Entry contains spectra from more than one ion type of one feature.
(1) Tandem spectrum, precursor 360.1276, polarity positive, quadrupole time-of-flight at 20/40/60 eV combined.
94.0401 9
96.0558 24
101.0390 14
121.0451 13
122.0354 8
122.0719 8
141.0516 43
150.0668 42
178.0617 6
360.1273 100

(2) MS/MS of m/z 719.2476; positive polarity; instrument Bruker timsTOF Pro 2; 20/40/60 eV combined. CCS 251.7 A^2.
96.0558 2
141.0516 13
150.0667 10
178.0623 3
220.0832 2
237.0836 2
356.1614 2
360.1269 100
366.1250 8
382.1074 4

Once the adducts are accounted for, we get 359.1203 from 360.1276 as [M+H]+; 359.1202 from 719.2476 as [2M+H]+.
1. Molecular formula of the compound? C17H15F2N5O2
2. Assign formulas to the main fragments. from the [2M+H]+ precursor, 360.1269 C17H16F2N5O2+, 150.0667 C7H8N3O+
3. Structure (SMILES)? CC(c1noc(C2CC(=O)N(c3cn[nH]c3)C2)n1)c1c(F)cccc1F
